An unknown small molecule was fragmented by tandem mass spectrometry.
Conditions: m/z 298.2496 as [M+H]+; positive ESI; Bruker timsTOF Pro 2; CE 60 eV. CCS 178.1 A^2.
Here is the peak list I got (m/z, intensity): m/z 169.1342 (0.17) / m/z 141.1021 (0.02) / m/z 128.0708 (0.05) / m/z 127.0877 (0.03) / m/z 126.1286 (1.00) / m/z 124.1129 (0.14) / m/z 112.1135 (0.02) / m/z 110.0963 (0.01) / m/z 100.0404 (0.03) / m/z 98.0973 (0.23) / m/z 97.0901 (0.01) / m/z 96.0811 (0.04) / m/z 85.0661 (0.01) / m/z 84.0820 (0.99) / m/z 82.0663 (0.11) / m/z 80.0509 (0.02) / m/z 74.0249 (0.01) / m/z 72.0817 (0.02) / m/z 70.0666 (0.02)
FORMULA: C16H31N3O2
SMILES: CCCN1CCC(NC(=O)N2CCC(OCC)CC2)CC1
